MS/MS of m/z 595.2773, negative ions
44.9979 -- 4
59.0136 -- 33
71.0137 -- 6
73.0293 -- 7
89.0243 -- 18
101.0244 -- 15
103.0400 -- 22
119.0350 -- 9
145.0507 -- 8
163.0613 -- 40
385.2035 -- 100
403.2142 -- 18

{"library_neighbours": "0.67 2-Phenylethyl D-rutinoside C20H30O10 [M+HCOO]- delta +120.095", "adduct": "[M+HCOO]-", "formula": "C29H42O10", "class": "Steroids and steroid derivatives", "name": "Convallatoxin", "smiles": "CC1OC(OC2CCC3(C=O)C4CCC5(C)C(C6=CC(=O)OC6)CCC5(O)C4CCC3(O)C2)C(O)C(O)C1O", "reported_from": "Convallaria majalis, Antiaris toxicaria, Streblus asper and 1 more", "instrument": "Orbitrap ID-X", "collision_energy": "30% (normalized)"}
